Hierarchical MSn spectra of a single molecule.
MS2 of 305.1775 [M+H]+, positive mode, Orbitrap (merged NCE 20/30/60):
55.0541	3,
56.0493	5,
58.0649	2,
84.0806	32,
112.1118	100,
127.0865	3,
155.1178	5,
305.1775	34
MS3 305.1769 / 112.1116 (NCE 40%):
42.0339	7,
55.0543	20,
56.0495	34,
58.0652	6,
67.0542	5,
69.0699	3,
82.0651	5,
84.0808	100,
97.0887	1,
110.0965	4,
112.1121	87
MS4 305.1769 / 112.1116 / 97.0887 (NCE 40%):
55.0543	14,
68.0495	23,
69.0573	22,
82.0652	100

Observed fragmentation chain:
C16H22FN4O+, minus C9H8FN3O gives C7H14N+, minus CH3 gives C6H11N+
Give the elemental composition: C16H21FN4O
Predicted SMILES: CCN1CCCC1CNc1nnc(Cc2ccccc2F)o1
